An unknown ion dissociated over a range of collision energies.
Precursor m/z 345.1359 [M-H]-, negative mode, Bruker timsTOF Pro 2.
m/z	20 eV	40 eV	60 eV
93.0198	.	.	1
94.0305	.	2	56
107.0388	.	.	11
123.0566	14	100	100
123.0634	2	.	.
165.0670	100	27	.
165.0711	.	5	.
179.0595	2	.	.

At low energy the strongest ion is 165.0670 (C8H9N2O2-), but at high energy 123.0566 (C6H7N2O-) outgrows it.
Question: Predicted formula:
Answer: C17H19FN4O3
Question: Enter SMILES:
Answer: CC(=O)NCc1cc(OC2CCN(C(=O)c3cc(F)c[nH]3)C2)ccn1
